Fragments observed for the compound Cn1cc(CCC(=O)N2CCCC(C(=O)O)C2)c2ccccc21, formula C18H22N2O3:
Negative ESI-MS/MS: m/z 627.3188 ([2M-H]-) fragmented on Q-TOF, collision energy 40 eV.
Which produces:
128.073 [0.33] [C6H10NO2-]
159.100 [0.05]
269.168 [0.09] [C17H21N2O-]
313.155 [1.00] [C18H21N2O3-]
CCS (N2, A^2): 244.5
